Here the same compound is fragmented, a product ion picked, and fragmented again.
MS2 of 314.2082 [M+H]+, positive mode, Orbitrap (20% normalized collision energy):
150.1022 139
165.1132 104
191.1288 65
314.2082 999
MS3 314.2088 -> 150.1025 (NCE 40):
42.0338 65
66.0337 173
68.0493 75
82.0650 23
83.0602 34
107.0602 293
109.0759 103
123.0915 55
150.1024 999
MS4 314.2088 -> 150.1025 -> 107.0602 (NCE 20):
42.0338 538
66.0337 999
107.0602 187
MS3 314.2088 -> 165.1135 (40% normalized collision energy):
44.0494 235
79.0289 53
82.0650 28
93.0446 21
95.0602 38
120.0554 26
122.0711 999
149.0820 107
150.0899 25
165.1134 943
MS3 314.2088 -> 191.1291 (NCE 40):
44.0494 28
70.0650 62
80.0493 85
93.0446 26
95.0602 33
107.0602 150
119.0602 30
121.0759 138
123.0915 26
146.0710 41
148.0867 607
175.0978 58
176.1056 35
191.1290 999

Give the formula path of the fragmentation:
C16H24N7+ -(C8H12N4)-> C8H12N3+ -(C2H5N)-> C6H7N2+
C16H24N7+ -(C8H11N3)-> C8H13N4+
C16H24N7+ -(C6H9N3)-> C10H15N4+
- Which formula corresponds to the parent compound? C16H23N7
- Give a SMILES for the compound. Cc1cc(N2CCN(c3ccc(N(C)C)nn3)CC2)nc(C)n1
